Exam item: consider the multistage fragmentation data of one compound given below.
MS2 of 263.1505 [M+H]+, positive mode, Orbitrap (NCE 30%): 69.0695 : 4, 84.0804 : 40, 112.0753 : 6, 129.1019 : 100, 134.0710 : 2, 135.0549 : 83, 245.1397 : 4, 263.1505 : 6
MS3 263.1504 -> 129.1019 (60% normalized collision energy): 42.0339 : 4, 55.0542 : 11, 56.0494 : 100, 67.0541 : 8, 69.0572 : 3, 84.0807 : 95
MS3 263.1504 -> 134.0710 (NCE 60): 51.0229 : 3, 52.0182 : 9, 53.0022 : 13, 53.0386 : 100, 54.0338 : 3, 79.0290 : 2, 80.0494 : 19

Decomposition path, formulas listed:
C13H19N4O2+ -(C7H6N2O)-> C6H13N2O+
C13H19N4O2+ -(C6H11NO2)-> C7H8N3+
1. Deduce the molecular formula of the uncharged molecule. C13H18N4O2
2. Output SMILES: C1(=O)NCCCCC1NC(=O)c1cncnc1CC
